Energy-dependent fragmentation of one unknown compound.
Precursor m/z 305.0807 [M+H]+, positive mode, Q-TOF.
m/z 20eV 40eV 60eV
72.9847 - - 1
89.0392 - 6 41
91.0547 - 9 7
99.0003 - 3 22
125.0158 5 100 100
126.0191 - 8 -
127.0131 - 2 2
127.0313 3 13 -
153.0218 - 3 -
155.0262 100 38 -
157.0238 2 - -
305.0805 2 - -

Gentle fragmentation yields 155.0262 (C8H8ClO+) as the main ion, while stronger fragmentation makes 125.0158 (C7H6Cl+) the main ion.
Annotated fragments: 155.0262 C8H8ClO+; 127.0313 C7H8Cl+; 125.0158 C7H6Cl+; 99.0003 C5H4Cl+; 89.0392 C7H5+
Elemental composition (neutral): C14H13ClN4O2
Name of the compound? 5-[(2-chloro-6-methoxyphenyl)methyl]-1-methyl-1H,4H,5H-pyrazolo[3,4-d]pyrimidin-4-one
Which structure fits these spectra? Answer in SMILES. COc1cccc(Cl)c1Cn1cnc2c(cnn2C)c1=O
